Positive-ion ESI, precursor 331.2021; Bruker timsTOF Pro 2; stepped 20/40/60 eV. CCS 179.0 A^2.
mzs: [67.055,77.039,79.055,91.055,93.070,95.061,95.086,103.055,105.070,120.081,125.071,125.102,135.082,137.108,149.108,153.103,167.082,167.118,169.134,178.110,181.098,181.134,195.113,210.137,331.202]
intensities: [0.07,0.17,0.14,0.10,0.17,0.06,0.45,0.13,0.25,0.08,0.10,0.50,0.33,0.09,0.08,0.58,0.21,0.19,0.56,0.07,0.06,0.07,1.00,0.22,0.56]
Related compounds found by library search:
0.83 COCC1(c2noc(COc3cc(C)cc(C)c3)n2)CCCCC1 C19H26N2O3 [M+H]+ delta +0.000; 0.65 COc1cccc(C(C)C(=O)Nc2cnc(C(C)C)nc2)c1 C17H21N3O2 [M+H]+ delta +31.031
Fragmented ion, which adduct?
[M+H]+
Chemical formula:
C19H26N2O3
Signature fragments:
77.039 = phenyl
Present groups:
methoxy, benzene ring
Any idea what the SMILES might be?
CCc1ccccc1OCc1nc(C2(COC)CCCCC2)no1
